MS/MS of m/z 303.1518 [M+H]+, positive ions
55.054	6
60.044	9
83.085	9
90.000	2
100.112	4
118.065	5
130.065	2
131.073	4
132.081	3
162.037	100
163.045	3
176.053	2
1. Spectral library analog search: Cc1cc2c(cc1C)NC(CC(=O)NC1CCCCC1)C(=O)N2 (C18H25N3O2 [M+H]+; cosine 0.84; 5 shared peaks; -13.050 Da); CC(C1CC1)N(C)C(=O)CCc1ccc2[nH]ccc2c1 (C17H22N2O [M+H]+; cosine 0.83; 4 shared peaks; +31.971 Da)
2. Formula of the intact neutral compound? C17H22N2OS
3. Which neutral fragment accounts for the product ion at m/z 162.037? C8H15NO
4. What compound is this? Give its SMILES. Cn1cc(SCC(=O)NC2CCCCC2)c2ccccc21
5. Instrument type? Orbitrap ID-X
6. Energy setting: NCE 60%
